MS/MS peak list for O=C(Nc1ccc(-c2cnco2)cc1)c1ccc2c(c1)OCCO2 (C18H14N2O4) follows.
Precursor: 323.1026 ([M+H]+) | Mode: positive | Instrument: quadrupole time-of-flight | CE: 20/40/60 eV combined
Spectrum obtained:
over 30%:
163.0399 [C9H7O3+],323.1032 [C18H15N2O4+]
5 to 30%:
107.0134 [C6H3O2+],135.0448 [C8H7O2+]
